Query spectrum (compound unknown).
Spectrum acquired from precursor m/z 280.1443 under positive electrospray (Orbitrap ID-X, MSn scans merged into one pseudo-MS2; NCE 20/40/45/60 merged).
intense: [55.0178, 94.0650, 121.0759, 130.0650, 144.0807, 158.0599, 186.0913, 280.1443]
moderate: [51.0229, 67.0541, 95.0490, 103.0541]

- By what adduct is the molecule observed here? [M+H]+
- State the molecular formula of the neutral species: C17H17N3O
- Any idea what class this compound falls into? Indoles and derivatives / N-alkylindoles
- Report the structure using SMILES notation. Cn1cc(C(=O)C2CCc3nc[nH]c3C2)c2ccccc21
- Name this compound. Ramosetron
